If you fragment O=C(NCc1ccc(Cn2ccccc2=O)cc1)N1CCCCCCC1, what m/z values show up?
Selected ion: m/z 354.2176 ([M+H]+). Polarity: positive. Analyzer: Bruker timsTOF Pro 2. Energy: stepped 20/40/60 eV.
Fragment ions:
354.219 5 C21H28N3O2+
259.182 100 C16H23N2O+
198.092 4 C13H12NO+
140.107 28 C8H14NO+
114.128 9 C7H16N+
112.113 5 C7H14N+
97.102 2 C7H13+
CCS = 180.3
